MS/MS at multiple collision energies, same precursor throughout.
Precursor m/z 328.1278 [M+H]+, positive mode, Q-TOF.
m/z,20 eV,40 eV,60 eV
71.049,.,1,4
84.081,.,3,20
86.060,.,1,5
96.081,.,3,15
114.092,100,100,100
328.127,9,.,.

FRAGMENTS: 114.092 C6H12NO+; 96.081 C6H10N+; 84.081 C5H10N+
FORMULA: C15H16F3N3O2
SMILES: OC1CCCN(Cc2nc(-c3ccc(C(F)(F)F)cc3)no2)C1
